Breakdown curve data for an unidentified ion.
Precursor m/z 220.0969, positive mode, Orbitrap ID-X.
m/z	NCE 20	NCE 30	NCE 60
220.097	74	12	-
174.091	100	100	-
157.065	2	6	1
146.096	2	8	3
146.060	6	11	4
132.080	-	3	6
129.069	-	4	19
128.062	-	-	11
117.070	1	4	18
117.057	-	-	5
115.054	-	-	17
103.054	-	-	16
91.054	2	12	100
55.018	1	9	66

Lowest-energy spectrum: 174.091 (C11H12NO+) on top. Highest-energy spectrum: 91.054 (C7H7+) on top.
Q: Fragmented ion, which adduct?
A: [M+H]+
Q: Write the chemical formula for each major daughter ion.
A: 174.091 C11H12NO+; 146.060 C9H8NO+; 129.069 C10H9+; 128.062 C10H8+; 117.070 C9H9+; 115.054 C9H7+; 103.054 C8H7+; 91.054 C7H7+
Q: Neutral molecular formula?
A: C12H13NO3
Q: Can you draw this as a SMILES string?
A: O=C1CCC(C(=O)O)(c2ccccc2)CN1
